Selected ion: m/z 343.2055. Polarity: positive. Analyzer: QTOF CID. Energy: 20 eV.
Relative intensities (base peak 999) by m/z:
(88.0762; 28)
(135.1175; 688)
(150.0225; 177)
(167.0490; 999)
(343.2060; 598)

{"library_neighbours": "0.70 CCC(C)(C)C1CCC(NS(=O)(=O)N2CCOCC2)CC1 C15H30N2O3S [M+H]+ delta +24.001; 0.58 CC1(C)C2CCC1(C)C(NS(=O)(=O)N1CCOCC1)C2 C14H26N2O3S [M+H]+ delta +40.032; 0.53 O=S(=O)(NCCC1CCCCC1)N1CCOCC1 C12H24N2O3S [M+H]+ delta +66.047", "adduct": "[M+H]+", "neutral_mass": "342.1977", "candidate_formulas": "C25H26O (-0.4 ppm), C17H30N2O3S (+1.5 ppm), C20H26F4 (+3.4 ppm); 36 CHNOPSFCl formulas within 10 ppm", "formula": "C17H30N2O3S", "name": "N-[1-(adamantan-1-yl)propyl]morpholine-4-sulfonamide", "smiles": "CCC(NS(=O)(=O)N1CCOCC1)C12CC3CC(CC(C3)C1)C2"}
